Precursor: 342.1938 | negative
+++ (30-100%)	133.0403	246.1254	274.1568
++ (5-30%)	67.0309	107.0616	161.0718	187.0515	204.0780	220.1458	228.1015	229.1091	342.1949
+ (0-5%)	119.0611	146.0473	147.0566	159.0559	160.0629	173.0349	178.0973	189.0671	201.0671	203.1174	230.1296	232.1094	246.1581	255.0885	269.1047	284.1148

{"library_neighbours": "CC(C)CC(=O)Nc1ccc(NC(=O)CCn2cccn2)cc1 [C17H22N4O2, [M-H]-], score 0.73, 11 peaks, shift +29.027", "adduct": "[M-H]-", "formula": "C18H25N5O2", "fragments": "274.1568 C15H20N3O2-, 246.1254 C13H16N3O2-, 229.1091 C12H13N4O-, 220.1458 C12H18N3O-, 161.0718 C9H9N2O-, 133.0403 C7H5N2O-, 107.0616 C6H7N2-, 67.0309 C3H3N2-", "groups": "amide, tertiary amine, benzene ring, pyrazole", "smiles": "n1(C(C)C(=O)Nc2cccc(NC(=O)CN(C)C(C)C)c2)cccn1", "name": "N-(3-{2-[methyl(propan-2-yl)amino]acetamido}phenyl)-2-(1H-pyrazol-1-yl)propanamide", "instrument": "Bruker timsTOF Pro 2", "collision_energy": "40 eV", "ccs": "193.6"}
